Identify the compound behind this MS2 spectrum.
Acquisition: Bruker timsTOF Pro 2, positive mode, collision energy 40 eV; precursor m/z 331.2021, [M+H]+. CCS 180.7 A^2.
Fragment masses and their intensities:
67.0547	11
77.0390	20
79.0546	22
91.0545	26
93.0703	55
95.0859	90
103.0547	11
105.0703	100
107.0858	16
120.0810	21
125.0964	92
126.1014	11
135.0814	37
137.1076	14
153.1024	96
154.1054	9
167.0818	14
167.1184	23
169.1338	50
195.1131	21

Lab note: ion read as [M+H]+, so M = 331.2021 - 1.0073 = 330.1948 Da.
Formula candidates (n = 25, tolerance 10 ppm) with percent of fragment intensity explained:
C19H26N2O3 +1.5 ppm, 97%
C12H23FN8O2 +6.1 ppm, 99%
C15H22N8O +9.6 ppm, 97%
Fragment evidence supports C19H26N2O3 and C12H23FN8O2 equally; accepted formula C19H26N2O3 at +1.5 ppm with RDBE 8.
Key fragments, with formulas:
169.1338 C9H17N2O+, loss of C10H10O2
167.1184 C9H15N2O+, loss of C10H12O2
153.1024 C8H13N2O+, loss of C11H14O2
135.0814 C9H11O+, loss of C10H16N2O2
125.0964 C8H13O+, loss of C11H14N2O2
105.0703 C8H9+, loss of C11H18N2O3
95.0859 C7H11+, loss of C12H16N2O3
93.0703 C7H9+, loss of C12H18N2O3
91.0545 C7H7+, loss of C12H20N2O3
Which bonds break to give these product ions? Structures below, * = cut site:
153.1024 *c1nc(C2(*)CCCCC2)no1
135.0814 *COc1cc(C)cc(C)c1
125.0964 *C1(COC)CCCCC1
105.0703 *c1cc(C)cc(C)c1
Output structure C1CCCC(COC)(c2noc(COc3cc(C)cc(C)c3)n2)C1, formula C19H26N2O3.
